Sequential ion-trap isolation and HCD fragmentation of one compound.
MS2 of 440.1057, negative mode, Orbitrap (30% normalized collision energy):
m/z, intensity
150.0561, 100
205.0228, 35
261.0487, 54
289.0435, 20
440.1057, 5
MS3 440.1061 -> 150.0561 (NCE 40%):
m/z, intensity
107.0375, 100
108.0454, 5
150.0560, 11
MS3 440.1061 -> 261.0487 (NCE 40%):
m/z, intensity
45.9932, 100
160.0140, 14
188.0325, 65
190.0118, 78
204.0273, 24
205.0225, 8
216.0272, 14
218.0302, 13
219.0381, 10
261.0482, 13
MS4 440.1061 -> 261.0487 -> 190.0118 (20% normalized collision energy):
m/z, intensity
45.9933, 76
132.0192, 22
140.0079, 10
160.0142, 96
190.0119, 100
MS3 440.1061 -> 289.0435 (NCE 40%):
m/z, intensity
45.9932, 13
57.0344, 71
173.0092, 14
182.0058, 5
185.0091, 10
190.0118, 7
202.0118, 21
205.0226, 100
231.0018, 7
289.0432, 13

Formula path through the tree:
C19H17F3N3O6- -(C11H9F3N2O4)-> C8H8NO2-
C19H17F3N3O6- -(C9H9NO3)-> C10H8F3N2O3- -(C3H5NO)-> C7H3F3NO2-
1. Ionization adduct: [M-H]-
2. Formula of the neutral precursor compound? C19H18F3N3O6
3. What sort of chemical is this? Anilides
4. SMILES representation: CC(=O)Nc1ccc(OCC(C)(O)C(=O)Nc2ccc([N+](=O)[O-])c(C(F)(F)F)c2)cc1
5. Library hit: Andarine
